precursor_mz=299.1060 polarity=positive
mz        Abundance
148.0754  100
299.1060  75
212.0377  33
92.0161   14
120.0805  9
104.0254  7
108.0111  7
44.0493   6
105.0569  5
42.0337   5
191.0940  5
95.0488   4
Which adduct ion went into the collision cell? [M+H]+
Neutral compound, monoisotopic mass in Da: 298.0987
Candidate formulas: C13H18N2O4S (0.0 ppm), C14H11FN6O (+3.0 ppm), C10H19FN2O5S (-3.8 ppm), C8H13F3N6O3 (-4.7 ppm); 19 CHNOPSFCl formulas within 5 ppm
Empirical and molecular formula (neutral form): C13H18N2O4S
Ion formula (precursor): C13H19N2O4S+
Any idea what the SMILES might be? C(=O)(c1ccc(S(=O)(=O)N(C)C)cc1)N1CC(CO)C1
Instrument: Orbitrap ID-X
Which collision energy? stepped or merged NCE 20/45/60
